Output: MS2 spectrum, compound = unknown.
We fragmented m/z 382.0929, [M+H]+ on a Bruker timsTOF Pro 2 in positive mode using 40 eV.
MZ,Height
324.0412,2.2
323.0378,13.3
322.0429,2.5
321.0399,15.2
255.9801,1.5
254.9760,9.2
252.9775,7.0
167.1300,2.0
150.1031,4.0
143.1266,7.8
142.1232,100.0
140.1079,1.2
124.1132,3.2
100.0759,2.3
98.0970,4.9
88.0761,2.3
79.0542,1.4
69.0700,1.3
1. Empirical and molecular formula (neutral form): C17H21BrFN3O
2. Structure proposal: OCCN1CCC(CNc2ccc3cc(Br)c(F)cc3n2)CC1
